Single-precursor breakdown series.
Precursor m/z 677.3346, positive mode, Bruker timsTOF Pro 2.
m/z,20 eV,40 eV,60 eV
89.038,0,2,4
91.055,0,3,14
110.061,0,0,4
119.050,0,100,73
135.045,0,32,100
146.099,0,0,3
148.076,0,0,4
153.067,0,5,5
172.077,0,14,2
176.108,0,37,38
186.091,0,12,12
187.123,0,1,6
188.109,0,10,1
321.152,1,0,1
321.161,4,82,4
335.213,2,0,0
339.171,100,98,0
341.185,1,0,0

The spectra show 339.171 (C20H23N2O3+) as the strongest signal at low energy, with 135.045 (C8H7O2+) taking its place at high energy.
adduct: [2M+H]+
fragments: 339.171 C20H23N2O3+, 321.161 C20H21N2O2+, 188.109 C12H14NO+, 176.108 C11H14NO+, 172.077 C11H10NO+, 135.045 C8H7O2+, 119.050 C8H7O+, 91.055 C7H7+
formula: C20H22N2O3
smiles: CN1C(=O)CC(CNC(=O)c2cccc(CO)c2)C1c1ccccc1
